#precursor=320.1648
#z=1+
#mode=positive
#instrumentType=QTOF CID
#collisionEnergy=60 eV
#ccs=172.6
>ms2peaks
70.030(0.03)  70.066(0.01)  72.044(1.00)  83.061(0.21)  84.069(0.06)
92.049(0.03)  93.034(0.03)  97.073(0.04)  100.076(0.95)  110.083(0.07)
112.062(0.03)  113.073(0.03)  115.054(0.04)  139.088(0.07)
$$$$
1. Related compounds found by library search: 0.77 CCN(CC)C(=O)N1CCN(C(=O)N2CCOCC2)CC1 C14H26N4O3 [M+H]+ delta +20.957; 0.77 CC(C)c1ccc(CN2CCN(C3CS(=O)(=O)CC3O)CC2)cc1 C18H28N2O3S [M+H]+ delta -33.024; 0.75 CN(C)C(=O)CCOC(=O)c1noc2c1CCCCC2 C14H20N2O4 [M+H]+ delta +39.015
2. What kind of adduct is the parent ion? [M+H]+
3. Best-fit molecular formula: C13H25N3O4S
4. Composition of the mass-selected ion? C13H26N3O4S+
5. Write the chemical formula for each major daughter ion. 100.076 C5H10NO+; 83.061 C4H7N2+; 72.044 C3H6NO+
6. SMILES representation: C(C)N(CC)C(=O)NC1CS(=O)(=O)CC1N1CCOCC1
